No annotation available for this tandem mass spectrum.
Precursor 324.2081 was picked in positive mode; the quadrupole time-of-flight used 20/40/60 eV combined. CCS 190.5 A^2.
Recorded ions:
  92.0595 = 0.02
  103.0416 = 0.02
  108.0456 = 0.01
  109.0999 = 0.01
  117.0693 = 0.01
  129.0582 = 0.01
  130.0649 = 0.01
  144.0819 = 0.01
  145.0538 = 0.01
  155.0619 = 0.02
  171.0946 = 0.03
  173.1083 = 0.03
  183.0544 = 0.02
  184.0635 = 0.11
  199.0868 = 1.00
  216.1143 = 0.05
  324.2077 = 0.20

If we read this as [M+H-H2O]+, the neutral should be 324.2081 + 17.0033 = 341.2114 Da.
Formula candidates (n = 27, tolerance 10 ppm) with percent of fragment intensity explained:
C18H32NO3P -1.7 ppm, 97%
C19H32ClNO2 -2.3 ppm, 93%
C20H27N3O2 +3.1 ppm, 96%
Rather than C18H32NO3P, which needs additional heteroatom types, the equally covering C20H27N3O2 is selected (+3.1 ppm, RDBE 9).
Interpreting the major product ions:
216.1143 C12H14N3O+, loss of C8H12
199.0868 C12H11N2O+, loss of C8H15N
184.0635 C11H8N2O+, loss of C9H18N
The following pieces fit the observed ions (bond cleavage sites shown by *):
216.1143 *NC(=O)c1cnn(-c2ccccc2)c1CC
199.0868 *C(=O)c1cnn(-c2ccccc2)c1CC
184.0635 *Cc1c(C(*)=O)cnn1-c1ccccc1
Assigned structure CCc1c(C(=O)NCC2(O)CCCCCC2)cnn1-c1ccccc1; molecular formula C20H27N3O2.
